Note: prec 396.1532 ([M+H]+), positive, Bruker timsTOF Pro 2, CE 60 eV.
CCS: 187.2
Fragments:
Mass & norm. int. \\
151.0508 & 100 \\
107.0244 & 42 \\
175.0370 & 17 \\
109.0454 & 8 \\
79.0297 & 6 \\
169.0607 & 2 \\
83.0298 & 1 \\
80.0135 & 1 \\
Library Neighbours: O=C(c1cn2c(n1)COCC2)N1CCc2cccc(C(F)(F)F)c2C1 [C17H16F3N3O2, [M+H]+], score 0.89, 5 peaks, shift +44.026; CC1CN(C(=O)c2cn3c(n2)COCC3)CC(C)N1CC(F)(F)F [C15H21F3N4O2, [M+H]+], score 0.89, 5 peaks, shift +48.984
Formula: C19H20F3N3O3
Smiles: FC(F)(F)Oc1cccc(C2(CNC(=O)c3cn4c(n3)COCC4)CCC2)c1
